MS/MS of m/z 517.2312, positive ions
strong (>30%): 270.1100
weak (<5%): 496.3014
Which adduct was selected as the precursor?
[2M+Na]+
Monoisotopic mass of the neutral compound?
247.1208
Formula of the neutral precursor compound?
C14H17NO3
Q: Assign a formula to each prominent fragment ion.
270.1100 C14H17NNaO3+
Instrument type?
Bruker timsTOF Pro 2
Which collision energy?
40 eV
CCS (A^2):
223.3
